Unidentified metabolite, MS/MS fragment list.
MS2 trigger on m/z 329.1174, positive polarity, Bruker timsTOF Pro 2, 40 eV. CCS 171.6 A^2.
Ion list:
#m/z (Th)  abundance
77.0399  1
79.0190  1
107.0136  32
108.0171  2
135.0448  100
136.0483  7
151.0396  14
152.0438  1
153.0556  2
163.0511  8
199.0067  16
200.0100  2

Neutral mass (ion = [M+H]+): 329.1174 - 1.0073 = 328.1101 Da.
Accurate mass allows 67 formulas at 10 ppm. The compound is C14H20N2O5S (+2.5 ppm, 6 rings plus double bonds).
Formulas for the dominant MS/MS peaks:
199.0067 C8H7O4S+, loss of C6H14N2O
135.0448 C8H7O2+, loss of C6H14N2O3S
107.0136 C6H3O2+, loss of C8H18N2O3S
Annotation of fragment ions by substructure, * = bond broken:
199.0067 *S(=O)(=O)c1ccc2c(c1)OCCO2
135.0448 *c1ccc2c(c1)OCCO2
The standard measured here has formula C14H20N2O5S and structure CCCCN(CC(N)=O)S(=O)(=O)c1ccc2c(c1)OCCO2.
